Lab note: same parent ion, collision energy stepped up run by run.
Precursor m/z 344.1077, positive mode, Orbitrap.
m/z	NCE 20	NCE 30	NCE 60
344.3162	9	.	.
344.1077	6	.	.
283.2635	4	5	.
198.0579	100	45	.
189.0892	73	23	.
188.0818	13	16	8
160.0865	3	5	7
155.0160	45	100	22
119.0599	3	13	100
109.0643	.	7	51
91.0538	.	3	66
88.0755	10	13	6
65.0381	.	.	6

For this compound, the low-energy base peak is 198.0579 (C9H12NO2S+) and the high-energy base peak is 119.0599 (C7H7N2+).
- What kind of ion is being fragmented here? [M+H]+
- MS2 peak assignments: 198.0579 C9H12NO2S+, 189.0892 C10H11N3O+, 188.0818 C10H10N3O+, 155.0160 C7H7O2S+, 119.0599 C7H7N2+, 91.0538 C7H7+
- Which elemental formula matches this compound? C17H17N3O3S
- Proposed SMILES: Cc1ccc(S(=O)(=O)N(C)Cc2nc(-c3ccccc3)no2)cc1
- Library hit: N,4-dimethyl-N-[(3-phenyl-1,2,4-oxadiazol-5-yl)methyl]benzenesulfonamide
